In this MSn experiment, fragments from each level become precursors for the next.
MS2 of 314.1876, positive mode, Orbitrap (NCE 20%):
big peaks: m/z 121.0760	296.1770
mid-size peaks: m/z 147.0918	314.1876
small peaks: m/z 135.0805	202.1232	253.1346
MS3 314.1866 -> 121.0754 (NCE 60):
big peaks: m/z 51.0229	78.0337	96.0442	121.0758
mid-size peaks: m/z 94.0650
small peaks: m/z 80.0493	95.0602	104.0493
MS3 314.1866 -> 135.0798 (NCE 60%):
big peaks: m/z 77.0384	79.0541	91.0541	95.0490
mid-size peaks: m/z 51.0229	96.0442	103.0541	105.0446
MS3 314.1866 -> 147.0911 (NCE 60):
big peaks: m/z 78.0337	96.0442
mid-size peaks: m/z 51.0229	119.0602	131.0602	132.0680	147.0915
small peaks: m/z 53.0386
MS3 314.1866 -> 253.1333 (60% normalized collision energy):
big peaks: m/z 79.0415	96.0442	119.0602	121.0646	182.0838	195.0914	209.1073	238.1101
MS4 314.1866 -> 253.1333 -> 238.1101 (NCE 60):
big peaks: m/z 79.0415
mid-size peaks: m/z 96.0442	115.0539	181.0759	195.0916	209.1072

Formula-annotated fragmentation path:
C18H24N3O2+ -(C11H15NO2)-> C7H9N2+
C18H24N3O2+ -(C9H13N3O)-> C9H11O+
C18H24N3O2+ -(C9H13NO2)-> C9H11N2+
C18H24N3O2+ -(C2H7NO)-> C16H17N2O+ -(CH3)-> C15H14N2O+
Question: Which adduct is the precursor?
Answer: [M+H]+
Question: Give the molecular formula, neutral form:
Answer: C18H23N3O2
Question: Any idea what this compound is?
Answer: 1-(4-METHOXYPHENYL)-2-[4-(PYRIDIN-2-YL)PIPERAZIN-1-YL]ETHAN-1-OL
Question: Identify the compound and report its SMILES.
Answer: c1ccnc(N2CCN(CC(O)c3ccc(OC)cc3)CC2)c1
